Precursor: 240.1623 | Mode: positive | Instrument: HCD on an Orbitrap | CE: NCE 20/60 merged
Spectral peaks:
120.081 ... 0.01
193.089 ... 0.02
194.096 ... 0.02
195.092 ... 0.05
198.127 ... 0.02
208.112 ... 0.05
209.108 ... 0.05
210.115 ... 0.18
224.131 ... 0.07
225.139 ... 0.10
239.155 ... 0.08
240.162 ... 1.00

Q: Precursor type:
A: [M]+
Q: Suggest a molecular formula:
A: C16H20N2
Q: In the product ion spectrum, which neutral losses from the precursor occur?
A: CH3 (a methyl radical) to 225.139
Q: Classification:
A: Benzene and substituted derivatives / Biphenyls and derivatives
Q: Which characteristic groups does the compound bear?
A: aniline nitrogen, benzene ring
Q: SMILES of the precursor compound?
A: Cc1cc(-c2cc(C)c(N)c(C)c2)cc(C)c1N
Q: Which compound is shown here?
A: 3,3',5,5'-Tetramethylbenzidine
